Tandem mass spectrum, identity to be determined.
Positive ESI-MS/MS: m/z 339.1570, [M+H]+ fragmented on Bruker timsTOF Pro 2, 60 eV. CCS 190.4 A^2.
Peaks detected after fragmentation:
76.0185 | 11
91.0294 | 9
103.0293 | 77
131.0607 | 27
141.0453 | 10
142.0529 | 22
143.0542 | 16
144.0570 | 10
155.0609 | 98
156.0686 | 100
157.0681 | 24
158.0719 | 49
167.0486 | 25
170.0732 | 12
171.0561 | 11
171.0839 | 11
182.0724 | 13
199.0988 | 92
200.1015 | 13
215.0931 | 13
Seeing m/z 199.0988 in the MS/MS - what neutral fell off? C6H8N2O2
Proposed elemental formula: C17H18N6O2
Detected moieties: amide; pyridine; pyrazole
Inferred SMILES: n1cc(-c2noc(CNC(=O)C3CC3)n2)ccc1-n1nc(C)cc1C
